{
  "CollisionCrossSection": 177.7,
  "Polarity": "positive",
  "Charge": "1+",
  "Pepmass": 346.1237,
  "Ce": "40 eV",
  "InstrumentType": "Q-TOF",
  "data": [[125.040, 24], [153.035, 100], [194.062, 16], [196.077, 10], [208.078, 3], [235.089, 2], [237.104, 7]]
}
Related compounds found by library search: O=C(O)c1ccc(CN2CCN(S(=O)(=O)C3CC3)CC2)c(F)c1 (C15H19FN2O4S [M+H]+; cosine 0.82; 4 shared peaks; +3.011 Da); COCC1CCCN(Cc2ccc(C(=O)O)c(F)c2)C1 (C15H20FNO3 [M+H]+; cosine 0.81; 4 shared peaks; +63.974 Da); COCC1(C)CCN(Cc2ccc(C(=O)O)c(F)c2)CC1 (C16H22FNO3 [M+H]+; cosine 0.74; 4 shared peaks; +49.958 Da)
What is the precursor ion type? [M+H]+
Formula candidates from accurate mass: C14H17F6NO2 (+0.2 ppm), C14H20FN3O4S (+1.6 ppm), C13H25ClFNO4S (-3.7 ppm), C15H13F2N7O (+4.2 ppm), C17H19N3O3S (+5.0 ppm); 70 CHNOPSFCl formulas within 10 ppm
Best-fit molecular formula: C14H20FN3O4S
Annotated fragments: 194.062 C10H9FNO2+; 153.035 C8H6FO2+; 125.040 C7H6FO+
Putative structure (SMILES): CN(C)S(=O)(=O)N1CCN(Cc2ccc(C(=O)O)cc2F)CC1
